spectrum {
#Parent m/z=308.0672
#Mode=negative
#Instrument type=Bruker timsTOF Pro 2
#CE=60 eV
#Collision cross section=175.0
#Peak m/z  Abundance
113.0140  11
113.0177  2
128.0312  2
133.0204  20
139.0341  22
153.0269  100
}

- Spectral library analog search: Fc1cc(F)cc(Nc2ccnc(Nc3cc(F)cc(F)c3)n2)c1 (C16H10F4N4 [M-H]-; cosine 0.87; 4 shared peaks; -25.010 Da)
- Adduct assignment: [M-H]-
- Exact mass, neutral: 309.0747
- Candidate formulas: C14H13F2N3OS (-0.9 ppm), C11H14F3N3O2S (-4.5 ppm), C13H12FN3O5 (-5.2 ppm), C14H8FN7O (-9.6 ppm); 56 CHNOPSFCl formulas within 10 ppm
- Which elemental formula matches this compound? C14H13F2N3OS
- From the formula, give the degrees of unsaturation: 9
- Which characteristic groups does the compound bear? amide, thioether, benzene ring, pyrimidine, aryl fluoride
- Write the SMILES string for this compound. Fc1ccc(NC(=O)CSc2nc(C)cc(C)n2)cc1F
